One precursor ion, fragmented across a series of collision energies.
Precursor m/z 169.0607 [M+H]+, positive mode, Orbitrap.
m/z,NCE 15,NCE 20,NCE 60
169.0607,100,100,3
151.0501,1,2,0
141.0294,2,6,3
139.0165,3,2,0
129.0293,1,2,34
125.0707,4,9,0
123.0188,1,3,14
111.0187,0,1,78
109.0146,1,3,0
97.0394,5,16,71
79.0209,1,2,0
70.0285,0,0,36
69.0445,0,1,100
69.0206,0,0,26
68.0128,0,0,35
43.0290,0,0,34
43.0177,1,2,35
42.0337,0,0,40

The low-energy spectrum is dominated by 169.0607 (C7H9N2O3+), the high-energy spectrum by 69.0445 (C3H5N2+).
fragments	129.0293 C4H5N2O3+; 123.0188 C5H3N2O2+; 111.0187 C4H3N2O2+; 97.0394 C4H5N2O+; 69.0445 C3H5N2+; 43.0177 C2H3O+
formula	C7H8N2O3
name	6,7-DIHYDRO-5H-PYRAZOLO[5,1-B][1,3]OXAZINE-3-CARBOXYLIC ACID
smiles	O=C(O)c1cnn2c1OCCC2
